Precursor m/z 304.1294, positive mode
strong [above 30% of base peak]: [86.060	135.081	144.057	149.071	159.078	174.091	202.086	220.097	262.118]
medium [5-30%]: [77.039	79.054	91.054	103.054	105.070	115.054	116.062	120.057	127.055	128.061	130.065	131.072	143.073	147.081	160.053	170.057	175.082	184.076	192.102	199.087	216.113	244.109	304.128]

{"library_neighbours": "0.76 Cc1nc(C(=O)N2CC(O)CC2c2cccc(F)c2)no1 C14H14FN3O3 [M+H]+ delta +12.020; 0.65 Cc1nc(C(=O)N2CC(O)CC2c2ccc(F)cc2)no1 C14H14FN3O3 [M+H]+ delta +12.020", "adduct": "[M+H]+", "neutral_mass": "303.1219", "formula": "C15H17N3O4", "fragments": "262.118 C13H16N3O3+, 220.097 C12H14NO3+, 202.086 C12H12NO2+", "groups": "amide, alcohol, methoxy, benzene ring, pyrrolidine", "smiles": "COc1cccc(C2CC(O)CN2C(=O)c2noc(C)n2)c1", "instrument": "Bruker timsTOF Pro 2", "collision_energy": "20/40/60 eV combined", "ccs": "169.0"}
